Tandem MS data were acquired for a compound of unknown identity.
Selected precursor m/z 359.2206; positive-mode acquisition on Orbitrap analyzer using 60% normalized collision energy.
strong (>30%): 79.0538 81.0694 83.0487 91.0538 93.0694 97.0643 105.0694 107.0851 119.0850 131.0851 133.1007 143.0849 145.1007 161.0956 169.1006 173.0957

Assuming [M+H]+, what neutral mass results? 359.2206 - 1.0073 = 358.2133 Da.
There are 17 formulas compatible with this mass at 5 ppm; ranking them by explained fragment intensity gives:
C22H30O4 -3.0 ppm, 100%
C18H26N6O2 +4.5 ppm, 100%
C20H29F3O2 +3.8 ppm, 87%
Equal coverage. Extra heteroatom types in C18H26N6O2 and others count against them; C22H30O4 stands (-3.0 ppm, RDBE 8).
Working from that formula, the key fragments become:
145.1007 C11H13+, loss of C11H18O4
119.0850 C9H11+, loss of C13H20O4
107.0851 C8H11+, loss of C14H20O4
105.0694 C8H9+, loss of C14H22O4
93.0694 C7H9+, loss of C15H22O4
91.0538 C7H7+, loss of C15H24O4
79.0538 C6H7+, loss of C16H24O4
The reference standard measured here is Canrenoic acid, C22H30O4, CC12CCC(=O)C=C1C=CC1C2CCC2(C)C1CCC2(O)CCC(=O)O.
